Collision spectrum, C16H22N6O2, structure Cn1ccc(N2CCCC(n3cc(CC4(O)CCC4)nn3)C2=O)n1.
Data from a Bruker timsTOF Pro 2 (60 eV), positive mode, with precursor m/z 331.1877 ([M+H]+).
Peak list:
77.039 151
80.050 90 C5H6N+
81.045 100 C4H5N2+
91.055 134
106.065 119
108.056 738 C5H6N3+
110.072 684 C5H8N3+
124.051 113 C5H6N3O+
135.079 97
148.087 141 C8H10N3+
150.103 999 C8H12N3+
178.098 244 C9H12N3O+
Ion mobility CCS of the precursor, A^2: 184.6
